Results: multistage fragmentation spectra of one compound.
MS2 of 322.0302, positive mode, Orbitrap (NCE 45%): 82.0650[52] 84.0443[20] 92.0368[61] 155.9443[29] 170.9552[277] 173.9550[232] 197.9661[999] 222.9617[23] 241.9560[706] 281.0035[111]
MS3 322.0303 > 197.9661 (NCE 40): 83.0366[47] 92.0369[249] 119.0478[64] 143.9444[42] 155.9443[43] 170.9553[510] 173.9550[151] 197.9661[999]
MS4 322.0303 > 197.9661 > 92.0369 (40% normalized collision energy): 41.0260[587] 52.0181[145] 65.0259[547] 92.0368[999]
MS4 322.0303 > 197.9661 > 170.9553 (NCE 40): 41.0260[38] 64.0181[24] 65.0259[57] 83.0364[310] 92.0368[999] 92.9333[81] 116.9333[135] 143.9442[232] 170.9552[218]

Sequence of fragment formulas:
C12H13BrN5O+ -(C6H8N2O)-> C6H5BrN3+ -(CHBrN)-> C5H4N2+
C12H13BrN5O+ -(C6H8N2O)-> C6H5BrN3+ -(CHN)-> C5H4BrN2+
Q: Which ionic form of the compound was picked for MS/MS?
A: [M+H]+
Q: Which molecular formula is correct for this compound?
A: C12H12BrN5O
Q: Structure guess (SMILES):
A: CCC(CC#N)NC(=O)c1nnc2ccc(Br)cn12
